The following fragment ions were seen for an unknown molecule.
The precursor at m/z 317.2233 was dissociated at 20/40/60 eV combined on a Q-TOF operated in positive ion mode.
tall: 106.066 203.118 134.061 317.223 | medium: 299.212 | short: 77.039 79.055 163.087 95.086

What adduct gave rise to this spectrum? [M+H]+. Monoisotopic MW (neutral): 316.2151. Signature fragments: 77.039 = phenyl. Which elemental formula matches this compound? C19H28N2O2. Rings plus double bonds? 7. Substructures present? amide, alcohol, tertiary amine, benzene ring, pyrrolidine. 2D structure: C1(C)(O)CCCCC1C1CCCN1Cc1ccc(C(N)=O)cc1.
